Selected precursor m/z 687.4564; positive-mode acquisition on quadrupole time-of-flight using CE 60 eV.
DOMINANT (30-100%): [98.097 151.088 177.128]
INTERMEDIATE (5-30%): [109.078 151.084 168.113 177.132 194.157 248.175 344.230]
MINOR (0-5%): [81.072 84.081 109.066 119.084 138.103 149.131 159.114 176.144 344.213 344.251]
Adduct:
[2M+H]+
Monoisotopic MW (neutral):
343.2260
Formula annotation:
C20H29N3O2
Which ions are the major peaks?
194.157 C12H20NO+; 151.088 C8H11N2O+; 98.097 C6H12N+
Which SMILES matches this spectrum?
CCc1ccc(C2CC(C)CCN2C(=O)CCc2cn(C)nc2C)o1
